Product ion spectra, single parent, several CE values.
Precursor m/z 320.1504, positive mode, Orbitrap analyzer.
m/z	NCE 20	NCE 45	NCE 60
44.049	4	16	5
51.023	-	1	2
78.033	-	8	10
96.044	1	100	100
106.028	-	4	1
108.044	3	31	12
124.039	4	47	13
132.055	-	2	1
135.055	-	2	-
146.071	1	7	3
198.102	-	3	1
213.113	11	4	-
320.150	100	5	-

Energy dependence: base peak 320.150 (C18H18N5O+) at low CE -> 96.044 (C5H6NO+) at high CE.
Precursor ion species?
[M+H]+
Annotate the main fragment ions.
213.113 C12H13N4+, 108.044 C6H6NO+, 96.044 C5H6NO+, 78.033 C5H4N+, 44.049 C2H6N+
Determine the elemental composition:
C18H17N5O
Tentative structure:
N#Cc1ccc(N2CC3CN(C(=O)c4ccccn4)CC3C2)nc1
